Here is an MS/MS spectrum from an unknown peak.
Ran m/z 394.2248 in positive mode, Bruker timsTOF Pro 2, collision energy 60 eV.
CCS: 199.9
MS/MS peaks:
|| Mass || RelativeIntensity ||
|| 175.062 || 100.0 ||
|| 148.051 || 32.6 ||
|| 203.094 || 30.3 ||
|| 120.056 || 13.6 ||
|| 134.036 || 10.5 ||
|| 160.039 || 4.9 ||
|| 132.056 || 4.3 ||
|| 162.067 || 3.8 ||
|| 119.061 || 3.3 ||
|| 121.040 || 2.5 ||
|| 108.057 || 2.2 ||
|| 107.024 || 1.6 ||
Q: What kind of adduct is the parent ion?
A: [M+H]+
Q: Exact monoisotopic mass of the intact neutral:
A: 393.2165
Q: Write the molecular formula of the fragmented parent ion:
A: C22H28N5O2+
Q: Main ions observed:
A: 203.094 C10H11N4O+, 175.062 C8H7N4O+, 148.051 C7H6N3O+
Q: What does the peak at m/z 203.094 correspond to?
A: C10H11N4O+
Q: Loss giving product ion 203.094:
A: C12H17NO
Q: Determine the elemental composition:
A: C22H27N5O2
Q: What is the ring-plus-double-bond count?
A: 12
Q: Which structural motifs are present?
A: amide; alcohol; benzene ring; piperidine; pyrazole
Q: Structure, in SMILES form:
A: CCn1cc(C(=O)N2CCC(c3ccccc3)C(CO)C2)c(-c2cnn(C)c2)n1
